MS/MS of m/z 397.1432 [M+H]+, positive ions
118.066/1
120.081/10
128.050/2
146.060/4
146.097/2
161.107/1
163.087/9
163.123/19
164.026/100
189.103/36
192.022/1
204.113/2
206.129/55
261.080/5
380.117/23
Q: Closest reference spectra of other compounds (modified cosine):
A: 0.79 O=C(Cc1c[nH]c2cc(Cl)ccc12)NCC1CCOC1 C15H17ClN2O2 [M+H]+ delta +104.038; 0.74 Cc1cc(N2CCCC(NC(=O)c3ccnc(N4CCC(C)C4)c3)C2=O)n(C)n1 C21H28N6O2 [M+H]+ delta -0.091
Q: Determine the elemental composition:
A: C21H21ClN4O2
Q: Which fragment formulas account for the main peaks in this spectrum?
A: 380.117 C21H19ClN3O2+; 206.129 C11H16N3O+; 189.103 C11H13N2O+; 164.026 C9H7ClN+; 163.123 C10H15N2+
Q: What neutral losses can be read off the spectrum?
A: H3N (ammonia) to 380.117
Q: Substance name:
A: 4-{4-[2-(5-chloro-1H-indol-3-yl)acetyl]piperazin-1-yl}benzamide
Q: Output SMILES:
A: NC(=O)c1ccc(N2CCN(C(=O)Cc3c[nH]c4ccc(Cl)cc34)CC2)cc1
Q: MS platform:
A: Bruker timsTOF Pro 2
Q: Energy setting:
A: 40 eV
Q: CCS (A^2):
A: 184.3
